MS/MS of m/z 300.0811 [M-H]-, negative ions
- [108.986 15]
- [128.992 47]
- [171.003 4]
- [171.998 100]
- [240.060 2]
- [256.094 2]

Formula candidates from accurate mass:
C15H15N3O2S (-0.4 ppm), C14H17ClFNO3 (+0.9 ppm), C14H20ClNO2S (-6.5 ppm), C7H11F4N7O2 (-8.8 ppm); 44 CHNOPSFCl formulas within 10 ppm
Chemical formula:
C14H17ClFNO3
Anyone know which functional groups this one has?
carboxylic acid, amide, benzene ring, aryl fluoride, aryl chloride
Putative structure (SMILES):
CC(C)C(C)(CC(=O)O)NC(=O)c1ccc(Cl)c(F)c1
Which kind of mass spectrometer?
Bruker timsTOF Pro 2
Collision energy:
40 eV
CCS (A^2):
168.3
